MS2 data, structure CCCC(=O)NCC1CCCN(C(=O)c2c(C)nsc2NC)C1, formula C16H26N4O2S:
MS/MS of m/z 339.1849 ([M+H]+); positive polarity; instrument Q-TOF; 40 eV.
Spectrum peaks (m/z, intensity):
strong (>30%): 98.097 [C6H12N+] 155.028 [C6H7N2OS+] 185.165 [C10H21N2O+]
medium (5-30%): 86.006 96.081 [C6H10N+] 114.001 115.123 [C6H15N2+] 141.103 [C7H13N2O+]
weak (<5%): 84.081 [C5H10N+] 167.155 [C10H19N2+]
CCS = 177.0
